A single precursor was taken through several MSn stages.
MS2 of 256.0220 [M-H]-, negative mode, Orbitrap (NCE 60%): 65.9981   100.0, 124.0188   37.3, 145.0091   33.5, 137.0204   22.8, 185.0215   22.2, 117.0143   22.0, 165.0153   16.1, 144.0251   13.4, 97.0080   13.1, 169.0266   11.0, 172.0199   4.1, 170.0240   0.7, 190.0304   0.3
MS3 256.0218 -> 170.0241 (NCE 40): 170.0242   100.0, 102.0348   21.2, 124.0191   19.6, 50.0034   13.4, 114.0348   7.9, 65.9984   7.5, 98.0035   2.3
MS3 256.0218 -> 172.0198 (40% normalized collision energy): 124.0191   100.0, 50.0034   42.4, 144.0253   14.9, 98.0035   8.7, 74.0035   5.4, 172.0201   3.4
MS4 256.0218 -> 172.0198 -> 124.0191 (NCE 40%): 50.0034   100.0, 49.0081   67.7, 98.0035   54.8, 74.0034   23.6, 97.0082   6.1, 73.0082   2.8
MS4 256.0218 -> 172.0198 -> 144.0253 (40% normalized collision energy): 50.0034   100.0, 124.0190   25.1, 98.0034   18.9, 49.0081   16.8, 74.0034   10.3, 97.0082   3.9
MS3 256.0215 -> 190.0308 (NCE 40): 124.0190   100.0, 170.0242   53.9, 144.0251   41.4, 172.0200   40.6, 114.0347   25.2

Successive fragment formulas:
C11H5F3NO3- -(CHF3O)-> C10H4NO2-
C11H5F3NO3- -(CH2F2O2)-> C10H3FNO- -(CHFO)-> C9H2N-
C11H5F3NO3- -(CH2F2O2)-> C10H3FNO- -(CO)-> C9H3FN-
C11H5F3NO3- -(CF2O)-> C10H5FNO2-
FORMULA	C11H6F3NO3
NAME	5-[2-(trifluoromethyl)phenyl]-1,2-oxazole-4-carboxylic acid
SMILES	O=C(O)c1cnoc1-c1ccccc1C(F)(F)F
